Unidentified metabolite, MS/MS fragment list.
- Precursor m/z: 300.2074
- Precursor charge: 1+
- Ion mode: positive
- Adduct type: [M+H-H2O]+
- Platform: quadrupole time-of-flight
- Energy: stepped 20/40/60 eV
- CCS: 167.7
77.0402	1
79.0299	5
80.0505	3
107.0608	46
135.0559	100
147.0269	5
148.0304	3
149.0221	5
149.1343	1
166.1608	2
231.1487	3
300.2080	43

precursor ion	C18H26N3O+
formula	C18H27N3O2
rdbe	7
smiles	CC1(O)CCCCC1C1CCCN1C(=O)CCc1ccncn1
